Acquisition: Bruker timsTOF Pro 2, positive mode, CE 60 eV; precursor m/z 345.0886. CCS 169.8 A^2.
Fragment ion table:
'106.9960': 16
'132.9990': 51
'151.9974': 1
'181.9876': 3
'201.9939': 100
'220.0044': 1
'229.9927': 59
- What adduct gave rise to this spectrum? [M+H]+
- Deduce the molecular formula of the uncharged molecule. C15H15F3N2O2S
- State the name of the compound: 4-(3-methoxypiperidine-1-carbonyl)-2-(trifluoromethyl)-1,3-benzothiazole
- Give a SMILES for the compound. COC1CCCN(C(=O)c2cccc3sc(C(F)(F)F)nc23)C1
